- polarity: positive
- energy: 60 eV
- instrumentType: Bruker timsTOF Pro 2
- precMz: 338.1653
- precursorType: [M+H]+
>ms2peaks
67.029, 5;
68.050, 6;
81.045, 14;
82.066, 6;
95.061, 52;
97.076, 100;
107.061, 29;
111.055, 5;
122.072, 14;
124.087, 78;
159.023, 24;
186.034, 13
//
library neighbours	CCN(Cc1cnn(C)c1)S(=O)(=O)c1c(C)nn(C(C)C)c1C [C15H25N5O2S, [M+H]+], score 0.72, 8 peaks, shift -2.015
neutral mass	337.1572
formula	C15H23N5O2S
smiles	Cc1cc(C)nc(NS(=O)(=O)c2c(C)nn(C(C)(C)C)c2C)n1
